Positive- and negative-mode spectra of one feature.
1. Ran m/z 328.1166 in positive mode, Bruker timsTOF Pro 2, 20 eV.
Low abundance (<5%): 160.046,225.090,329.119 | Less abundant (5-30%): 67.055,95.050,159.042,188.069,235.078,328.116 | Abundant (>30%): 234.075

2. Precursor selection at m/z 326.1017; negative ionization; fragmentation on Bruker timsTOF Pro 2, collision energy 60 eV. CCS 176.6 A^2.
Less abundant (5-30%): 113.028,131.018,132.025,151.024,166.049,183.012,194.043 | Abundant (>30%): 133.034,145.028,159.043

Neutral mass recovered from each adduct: 327.1093 from 328.1166 as [M+H]+; 327.1090 from 326.1017 as [M-H]-.
{"formula": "C16H16F3NO3", "fragments": "from the [M-H]- precursor, 159.043 C8H6F3-; 151.024 C8H3F2N-; 145.028 C7H4F3-", "smiles": "O=C(O)CN(Cc1ccc(C(F)(F)F)cc1)C(=O)C1CC=CC1", "name": "2-[1-(cyclopent-3-en-1-yl)-N-{[4-(trifluoromethyl)phenyl]methyl}formamido]acetic acid"}
